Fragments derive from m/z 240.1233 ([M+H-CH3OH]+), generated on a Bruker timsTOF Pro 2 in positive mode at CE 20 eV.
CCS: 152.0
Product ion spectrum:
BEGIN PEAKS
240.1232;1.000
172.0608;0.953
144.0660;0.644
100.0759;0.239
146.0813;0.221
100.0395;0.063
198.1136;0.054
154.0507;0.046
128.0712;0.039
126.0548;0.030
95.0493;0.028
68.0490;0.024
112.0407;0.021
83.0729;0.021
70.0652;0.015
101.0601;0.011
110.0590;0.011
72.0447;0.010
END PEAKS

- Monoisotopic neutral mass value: 271.1420
- Molecular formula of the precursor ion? C12H18NO4+
- Assigned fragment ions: 172.0608 C7H10NO4+, 146.0813 C6H12NO3+, 144.0660 C6H10NO3+, 100.0759 C5H10NO+, 100.0395 C4H6NO2+
- The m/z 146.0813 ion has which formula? C6H12NO3+
- What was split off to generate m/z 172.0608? C5H8
- Deduce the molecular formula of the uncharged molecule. C13H21NO5
- Which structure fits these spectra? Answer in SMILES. COC1(CC(=O)N2CCC(OC)(C(=O)O)C2)CCC1
